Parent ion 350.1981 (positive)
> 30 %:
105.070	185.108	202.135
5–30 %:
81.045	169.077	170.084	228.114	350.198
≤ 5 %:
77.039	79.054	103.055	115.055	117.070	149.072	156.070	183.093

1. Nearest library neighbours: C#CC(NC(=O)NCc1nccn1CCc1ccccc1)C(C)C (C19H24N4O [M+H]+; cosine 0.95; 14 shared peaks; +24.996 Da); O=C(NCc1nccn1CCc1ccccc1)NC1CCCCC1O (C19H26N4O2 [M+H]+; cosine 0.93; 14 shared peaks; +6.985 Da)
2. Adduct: [M+H]+
3. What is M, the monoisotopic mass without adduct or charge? 349.1903
4. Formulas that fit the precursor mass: C20H23N5O (+1.6 ppm), C9H25F2N7O5 (+6.6 ppm), C13H28N5O4P (+8.4 ppm); 30 CHNOPSFCl formulas within 10 ppm
5. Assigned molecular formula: C20H23N5O
6. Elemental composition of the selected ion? C20H24N5O+
7. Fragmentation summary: 228.114 C13H14N3O+, 202.135 C12H16N3+, 185.108 C12H13N2+, 169.077 C11H9N2+, 105.070 C8H9+
8. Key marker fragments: 77.039 = phenyl
9. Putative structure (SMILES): CC(NC(=O)NCc1nccn1CCc1ccccc1)c1ccncc1
10. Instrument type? Bruker timsTOF Pro 2
11. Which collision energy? 20/40/60 eV combined
12. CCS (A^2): 180.2
